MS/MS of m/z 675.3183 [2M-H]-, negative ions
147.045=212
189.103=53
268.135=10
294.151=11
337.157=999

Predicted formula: C20H22N2O3
Assign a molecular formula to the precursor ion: C40H43N4O6-
Exercise: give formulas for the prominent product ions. 337.157 C20H21N2O3-, 189.103 C11H13N2O-, 147.045 C9H7O2-
Double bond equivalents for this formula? 11
Which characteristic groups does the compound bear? amide, lactam, phenol, benzene ring, piperazine
Canonical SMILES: Cc1cccc(C2C(=O)NCCN2C(=O)Cc2ccc(C)c(O)c2)c1
Name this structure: 4-[2-(3-hydroxy-4-methylphenyl)acetyl]-3-(3-methylphenyl)piperazin-2-one
Instrument: Bruker timsTOF Pro 2
CE: 20/40/60 eV combined
CCS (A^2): 252.3
